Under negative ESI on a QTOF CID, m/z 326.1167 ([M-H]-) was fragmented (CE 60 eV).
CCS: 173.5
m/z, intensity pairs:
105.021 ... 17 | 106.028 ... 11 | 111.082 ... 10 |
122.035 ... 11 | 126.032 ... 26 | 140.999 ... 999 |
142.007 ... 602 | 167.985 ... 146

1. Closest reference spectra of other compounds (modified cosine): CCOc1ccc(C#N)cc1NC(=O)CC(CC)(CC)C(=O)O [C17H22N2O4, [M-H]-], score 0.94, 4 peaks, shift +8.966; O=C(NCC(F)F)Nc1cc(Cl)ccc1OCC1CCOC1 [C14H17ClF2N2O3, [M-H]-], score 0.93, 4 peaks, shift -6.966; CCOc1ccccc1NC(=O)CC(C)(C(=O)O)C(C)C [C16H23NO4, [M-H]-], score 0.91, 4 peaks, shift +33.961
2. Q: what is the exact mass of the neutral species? 327.1237
3. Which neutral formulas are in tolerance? C16H22ClNO4 (+0.7 ppm), C10H14F5N7 (+2.7 ppm), C9H19ClF5N5 (-2.9 ppm), C10H20F2N5O3P (-9.8 ppm); 50 CHNOPSFCl formulas within 10 ppm
4. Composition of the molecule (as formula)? C16H22ClNO4
5. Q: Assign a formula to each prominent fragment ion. 167.985 C7H3ClNO2-; 142.007 C6H5ClNO-
6. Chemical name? 3-[(3-chloro-2-ethoxyphenyl)carbamoyl]-2,2-diethylpropanoic acid
7. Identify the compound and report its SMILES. CCOc1c(Cl)cccc1NC(=O)CC(CC)(CC)C(=O)O
